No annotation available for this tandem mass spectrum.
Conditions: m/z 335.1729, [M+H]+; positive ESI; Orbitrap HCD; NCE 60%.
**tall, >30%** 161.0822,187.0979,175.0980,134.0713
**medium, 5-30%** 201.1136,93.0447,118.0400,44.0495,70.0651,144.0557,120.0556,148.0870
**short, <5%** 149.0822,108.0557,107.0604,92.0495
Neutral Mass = 334.1654
Precursor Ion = C17H19N8+
Fragments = 201.1136 C11H13N4+; 187.0979 C10H11N4+; 175.0980 C9H11N4+; 161.0822 C8H9N4+; 134.0713 C7H8N3+; 118.0400 C6H4N3+; 70.0651 C4H8N+; 44.0495 C2H6N+
Formula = C17H18N8
Rdbe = 13
Groups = aniline nitrogen, piperazine, pyrazole, pyrimidine
Smiles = Cc1cc(N2CCN(c3ncnc4cc[nH]c34)CC2)n2nccc2n1
